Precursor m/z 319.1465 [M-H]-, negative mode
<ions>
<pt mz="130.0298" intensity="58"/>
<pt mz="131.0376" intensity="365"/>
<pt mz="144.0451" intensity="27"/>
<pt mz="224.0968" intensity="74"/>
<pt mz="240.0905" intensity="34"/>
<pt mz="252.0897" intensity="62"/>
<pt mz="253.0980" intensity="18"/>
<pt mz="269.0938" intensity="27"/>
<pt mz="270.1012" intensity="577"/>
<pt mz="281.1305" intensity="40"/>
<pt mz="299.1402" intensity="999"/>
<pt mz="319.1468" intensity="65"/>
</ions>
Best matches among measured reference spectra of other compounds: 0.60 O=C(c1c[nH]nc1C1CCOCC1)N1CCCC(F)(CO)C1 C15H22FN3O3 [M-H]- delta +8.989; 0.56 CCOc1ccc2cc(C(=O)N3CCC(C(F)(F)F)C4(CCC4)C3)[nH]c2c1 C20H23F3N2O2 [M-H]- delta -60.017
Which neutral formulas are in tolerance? C8H23F2N6O3P (+0.1 ppm), C17H21FN2O3 (+0.5 ppm), C17H24ClF3 (+6.0 ppm); 33 CHNOPSFCl formulas within 10 ppm
What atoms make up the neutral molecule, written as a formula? C17H21FN2O3
Parent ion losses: FH (hydrogen fluoride) to 299.1402
What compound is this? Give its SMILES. CCOc1ccc2cc(C(=O)N3CCCC(F)(CO)C3)[nH]c2c1
Instrument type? Bruker timsTOF Pro 2
Which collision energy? 20/40/60 eV combined
CCS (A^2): 178.3
